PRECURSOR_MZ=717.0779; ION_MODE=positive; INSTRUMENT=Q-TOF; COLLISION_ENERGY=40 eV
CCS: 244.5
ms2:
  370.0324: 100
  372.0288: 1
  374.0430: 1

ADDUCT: [2M+Na]+
FORMULA: C14H12F3NO4S
RDBE: 8
